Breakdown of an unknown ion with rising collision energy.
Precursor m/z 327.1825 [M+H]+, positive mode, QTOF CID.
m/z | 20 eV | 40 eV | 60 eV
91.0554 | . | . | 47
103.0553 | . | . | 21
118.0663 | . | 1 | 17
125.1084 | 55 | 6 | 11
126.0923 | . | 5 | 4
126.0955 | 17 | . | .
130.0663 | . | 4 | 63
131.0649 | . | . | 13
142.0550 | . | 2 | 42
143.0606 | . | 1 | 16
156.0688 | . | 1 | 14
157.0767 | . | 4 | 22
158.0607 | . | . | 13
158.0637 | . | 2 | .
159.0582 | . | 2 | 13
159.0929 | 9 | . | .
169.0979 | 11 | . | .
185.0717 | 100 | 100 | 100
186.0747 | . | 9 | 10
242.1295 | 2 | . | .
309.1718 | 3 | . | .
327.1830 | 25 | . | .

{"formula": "C18H22N4O2", "smiles": "Cc1ccccc1-n1cc(C(=O)NC(C)CN2CCCC2=O)cn1"}
